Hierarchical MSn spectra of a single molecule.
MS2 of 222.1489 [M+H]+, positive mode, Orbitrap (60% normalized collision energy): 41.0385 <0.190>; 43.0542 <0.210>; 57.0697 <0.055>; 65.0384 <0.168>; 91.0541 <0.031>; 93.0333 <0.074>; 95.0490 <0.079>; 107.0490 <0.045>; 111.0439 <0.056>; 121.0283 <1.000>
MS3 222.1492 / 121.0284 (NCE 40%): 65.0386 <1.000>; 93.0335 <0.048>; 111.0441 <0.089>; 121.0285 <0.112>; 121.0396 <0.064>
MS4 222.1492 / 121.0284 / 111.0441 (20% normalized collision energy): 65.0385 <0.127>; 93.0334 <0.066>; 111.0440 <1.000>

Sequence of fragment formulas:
C13H20NO2+, minus C6H15N gives C7H5O2+
Formula: C13H19NO2
Class: Benzenoids / Phenol ethers
Smiles: CCCCCCOc1ccccc1C(N)=O
Name: exalamide
